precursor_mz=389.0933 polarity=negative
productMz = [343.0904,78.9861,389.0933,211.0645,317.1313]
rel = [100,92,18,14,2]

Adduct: [M+HCOO]-
Formula: C15H21ClN2O3S
Fragments: 343.0904 C15H20ClN2O3S-; 78.9861 CH3O2S-
Name: N-[3-(4-chlorophenyl)propyl]-3-methanesulfonylpyrrolidine-1-carboxamide
Smiles: CS(=O)(=O)C1CCN(C(=O)NCCCc2ccc(Cl)cc2)C1
Instrument: Bruker timsTOF Pro 2
Collision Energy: 20 eV
Ccs: 191.8
